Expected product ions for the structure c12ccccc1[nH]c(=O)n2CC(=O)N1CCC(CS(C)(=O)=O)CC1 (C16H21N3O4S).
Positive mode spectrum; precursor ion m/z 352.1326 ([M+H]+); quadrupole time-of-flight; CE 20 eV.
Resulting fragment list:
| Mass | Int. | Annotation |
| ----- | ----- | ----- |
| 147.056 | 0.333 | C8H7N2O+ |
| 175.051 | 0.208 | C9H7N2O2+ |
| 178.090 | 1.000 | C7H16NO2S+ |
| 352.134 | 0.352 | C16H22N3O4S+ |
CCS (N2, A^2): 177.6
